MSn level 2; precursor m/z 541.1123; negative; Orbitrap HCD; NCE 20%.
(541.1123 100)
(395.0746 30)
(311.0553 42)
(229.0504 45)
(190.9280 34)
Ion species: [M-H]-. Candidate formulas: C18H24FN10O3PS2 (0.0 ppm), C23H31Cl2F2O6P (-1.4 ppm), C26H26N2O7S2 (+2.6 ppm), C30H22O10 (-3.2 ppm); 359 CHNOPSFCl formulas within 5 ppm. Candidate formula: C30H22O10. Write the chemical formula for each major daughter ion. 395.0746 C21H15O8-; 311.0553 C17H11O6-; 229.0504 C13H9O4-. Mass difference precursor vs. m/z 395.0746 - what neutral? C9H6O2. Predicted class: Biflavonoids and polyflavonoids. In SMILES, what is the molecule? c12c(O)cc(O)c(-c3c(O)cc4c(c3O)C(=O)CC(c3ccc(O)cc3)O4)c1OC(c1ccc(O)cc1)CC2=O. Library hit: Rhusflavone. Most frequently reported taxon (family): Anacardiaceae.
